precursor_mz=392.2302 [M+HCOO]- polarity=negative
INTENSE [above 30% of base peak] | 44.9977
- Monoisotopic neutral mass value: 347.2321
- Possible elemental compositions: C18H29N5O2 (-0.4 ppm), C13H30ClN9 (+2.1 ppm), C13H29F4N5O (+3.4 ppm), C17H33NO6 (+3.5 ppm), C15H30FN5O3 (-3.7 ppm); 6 CHNOPSFCl formulas within 5 ppm
- Suggest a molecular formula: C18H29N5O2
- In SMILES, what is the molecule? C1CC(CC(=O)N(C)Cc2nnc3n2CCN(C)C3=O)CCC1(C)C
- Instrument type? Orbitrap ID-X
- Collision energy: 60% (normalized)
